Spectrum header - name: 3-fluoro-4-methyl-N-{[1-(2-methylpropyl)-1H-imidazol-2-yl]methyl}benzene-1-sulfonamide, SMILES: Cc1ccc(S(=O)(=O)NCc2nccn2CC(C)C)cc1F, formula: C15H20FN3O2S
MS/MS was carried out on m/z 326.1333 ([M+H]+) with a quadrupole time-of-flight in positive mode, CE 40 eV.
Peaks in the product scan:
peak 81.0464 / 60, peak 83.0612 / 15 [C4H7N2+], peak 95.0618 / 20, peak 96.0816 / 17, peak 109.0772 / 4, peak 110.0971 / 7,
peak 122.0840 / 6 [C7H10N2+], peak 137.1078 / 100 [C8H13N2+]
